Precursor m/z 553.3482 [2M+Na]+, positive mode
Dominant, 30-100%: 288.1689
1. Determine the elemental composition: C14H23N3O2
2. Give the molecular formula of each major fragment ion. 288.1689 C14H23N3NaO2+
3. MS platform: Bruker timsTOF Pro 2
4. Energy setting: 40 eV
5. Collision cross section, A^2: 248.4
